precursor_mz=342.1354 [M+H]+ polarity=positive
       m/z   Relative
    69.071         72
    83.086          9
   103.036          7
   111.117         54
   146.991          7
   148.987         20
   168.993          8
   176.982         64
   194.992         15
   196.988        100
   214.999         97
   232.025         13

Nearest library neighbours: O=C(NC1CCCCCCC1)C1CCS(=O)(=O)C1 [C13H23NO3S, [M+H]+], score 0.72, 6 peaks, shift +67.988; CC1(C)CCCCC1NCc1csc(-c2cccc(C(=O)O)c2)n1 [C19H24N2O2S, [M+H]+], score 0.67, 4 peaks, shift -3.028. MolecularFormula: C14H22F3NO3S. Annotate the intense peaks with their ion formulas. 214.999 C6H6F3O3S+; 196.988 C6H4F3O2S+; 176.982 C6H3F2O2S+; 111.117 C8H15+; 69.071 C5H9+. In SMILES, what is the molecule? CC1(C)C(CNC(=O)C2CS(=O)(=O)CC2C(F)(F)F)C1(C)C. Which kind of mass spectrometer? Bruker timsTOF Pro 2. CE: 40 eV. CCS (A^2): 170.6.
